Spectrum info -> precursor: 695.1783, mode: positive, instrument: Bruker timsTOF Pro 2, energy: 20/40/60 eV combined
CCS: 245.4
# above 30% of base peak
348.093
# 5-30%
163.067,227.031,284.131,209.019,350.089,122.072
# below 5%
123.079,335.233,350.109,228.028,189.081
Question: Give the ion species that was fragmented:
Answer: [2M+H]+
Question: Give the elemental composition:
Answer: C15H14FN5O2S
Question: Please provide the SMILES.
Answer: O=S(=O)(Cc1nc(C2CC2)n[nH]1)c1nccn1-c1cccc(F)c1
Question: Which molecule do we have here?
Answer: 3-cyclopropyl-5-({[1-(3-fluorophenyl)-1H-imidazol-2-yl]sulfonyl}methyl)-1H-1,2,4-triazole
